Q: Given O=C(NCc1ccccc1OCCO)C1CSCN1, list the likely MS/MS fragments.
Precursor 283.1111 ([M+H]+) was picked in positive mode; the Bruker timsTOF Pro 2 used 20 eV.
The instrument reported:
ProductMz,rel_int (%),Ion
88.022,2.6,C3H6NS+
105.070,7.8,C8H9+
107.050,3.1,C7H7O+
133.065,100.0,C9H9O+
151.076,51.7,C9H11O2+
283.111,8.6,C13H19N2O3S+
Ion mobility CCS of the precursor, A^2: 161.9
